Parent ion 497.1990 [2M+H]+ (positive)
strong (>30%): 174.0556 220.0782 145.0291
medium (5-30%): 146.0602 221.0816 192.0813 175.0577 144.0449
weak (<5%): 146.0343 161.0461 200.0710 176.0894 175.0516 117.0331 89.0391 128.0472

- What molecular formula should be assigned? C13H13FN2O2
- Suggested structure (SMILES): O=C1NCC(C(=O)N2CC(F)C2)c2ccccc21
- Instrument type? Bruker timsTOF Pro 2
- CE: 60 eV
- CCS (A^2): 210.8
